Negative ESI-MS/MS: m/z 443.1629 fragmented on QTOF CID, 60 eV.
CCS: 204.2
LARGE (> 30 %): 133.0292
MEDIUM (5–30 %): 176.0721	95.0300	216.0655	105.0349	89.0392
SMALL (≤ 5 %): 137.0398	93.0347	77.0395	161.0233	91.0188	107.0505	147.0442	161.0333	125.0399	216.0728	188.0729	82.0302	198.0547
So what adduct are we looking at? [M+HCOO]-. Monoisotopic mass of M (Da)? 398.1642. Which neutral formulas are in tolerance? C16H31ClN2O5S (+1.2 ppm), C22H23FN2O4 (+1.3 ppm), C19H30ClF3OS (-2.8 ppm), C18H19FN8O2 (+8.0 ppm), C19H33Cl2FOS (+8.5 ppm); 117 CHNOPSFCl formulas within 10 ppm. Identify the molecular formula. C22H23FN2O4. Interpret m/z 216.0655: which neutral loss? C11H14FNO3. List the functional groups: amide; benzene ring; morpholine; aryl fluoride. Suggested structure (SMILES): O=C(NC1CC1)c1cccc(OCC(=O)N2CCOC(c3ccc(F)cc3)C2)c1. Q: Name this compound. N-cyclopropyl-3-{2-[2-(4-fluorophenyl)morpholin-4-yl]-2-oxoethoxy}benzamide.
